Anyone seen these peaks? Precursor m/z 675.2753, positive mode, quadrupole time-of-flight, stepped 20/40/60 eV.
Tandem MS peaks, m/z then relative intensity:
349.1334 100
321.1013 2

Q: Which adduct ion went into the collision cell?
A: [2M+Na]+
Q: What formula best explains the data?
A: C19H19FN2O2
Q: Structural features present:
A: amide, benzene ring, aryl fluoride
Q: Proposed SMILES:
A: c1c(NC(=O)C2(c3ccccc3C)CCC2)ccc(F)c1C(N)=O
